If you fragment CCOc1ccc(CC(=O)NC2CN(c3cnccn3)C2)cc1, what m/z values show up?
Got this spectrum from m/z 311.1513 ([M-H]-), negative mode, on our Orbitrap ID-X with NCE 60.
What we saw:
        mass    intensity
      41.998           31
      44.998           13
     106.042          100
